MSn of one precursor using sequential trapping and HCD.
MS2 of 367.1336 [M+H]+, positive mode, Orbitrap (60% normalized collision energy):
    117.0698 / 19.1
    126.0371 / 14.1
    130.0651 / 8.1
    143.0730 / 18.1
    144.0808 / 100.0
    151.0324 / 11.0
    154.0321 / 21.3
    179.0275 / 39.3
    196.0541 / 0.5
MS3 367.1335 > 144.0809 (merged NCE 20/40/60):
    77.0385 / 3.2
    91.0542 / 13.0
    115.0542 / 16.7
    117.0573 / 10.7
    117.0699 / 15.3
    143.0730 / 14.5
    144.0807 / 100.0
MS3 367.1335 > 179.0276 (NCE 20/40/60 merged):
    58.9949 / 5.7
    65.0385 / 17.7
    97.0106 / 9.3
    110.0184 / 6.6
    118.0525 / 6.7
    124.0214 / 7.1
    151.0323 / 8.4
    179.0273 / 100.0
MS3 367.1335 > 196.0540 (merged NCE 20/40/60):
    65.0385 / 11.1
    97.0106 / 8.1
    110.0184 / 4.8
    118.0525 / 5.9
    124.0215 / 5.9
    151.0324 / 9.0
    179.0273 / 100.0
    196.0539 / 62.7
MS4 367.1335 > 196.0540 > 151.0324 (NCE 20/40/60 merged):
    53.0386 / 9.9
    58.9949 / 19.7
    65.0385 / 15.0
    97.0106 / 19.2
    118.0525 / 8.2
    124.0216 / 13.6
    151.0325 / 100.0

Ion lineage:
C18H19N6OS+ -(C8H9N5OS)-> C10H10N+
Question: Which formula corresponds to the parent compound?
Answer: C18H18N6OS
Question: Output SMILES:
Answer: Cc1sc(-n2cnnn2)c(C(=O)NCCc2c[nH]c3ccccc23)c1C
